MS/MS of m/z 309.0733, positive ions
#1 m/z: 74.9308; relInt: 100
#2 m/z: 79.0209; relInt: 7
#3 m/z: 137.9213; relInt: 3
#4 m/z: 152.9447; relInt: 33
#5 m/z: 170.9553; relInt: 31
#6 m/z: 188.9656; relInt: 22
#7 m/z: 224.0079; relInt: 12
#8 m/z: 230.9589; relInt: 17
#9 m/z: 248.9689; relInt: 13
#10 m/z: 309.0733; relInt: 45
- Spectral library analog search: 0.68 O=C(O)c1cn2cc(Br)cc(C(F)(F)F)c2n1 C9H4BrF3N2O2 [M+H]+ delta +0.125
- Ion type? [M+Na]+
- Calc. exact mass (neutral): 286.0841
- Candidate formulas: C16H14O5 (-0.2 ppm), C10H7FN10 (+0.6 ppm), C8H16ClFN4O4 (-1.2 ppm), C17H18S2 (-3.2 ppm), C10H15N4O4P (+3.5 ppm); 22 CHNOPSFCl formulas within 5 ppm
- Candidate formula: C16H14O5
- Write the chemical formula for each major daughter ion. 224.0079 C11H5NaO4+
- The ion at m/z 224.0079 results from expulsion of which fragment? C5H9O
- Identify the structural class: Furanocoumarins
- Best-matching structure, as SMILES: CC1(C)OC1COc1c2occc2cc2ccc(=O)oc12
- What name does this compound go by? Heraclenin
- Exam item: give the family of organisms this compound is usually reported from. Apiaceae
- Which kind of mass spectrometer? Orbitrap ID-X, MSn scans merged into one pseudo-MS2
- Energy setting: merged NCE 20/30/40/60
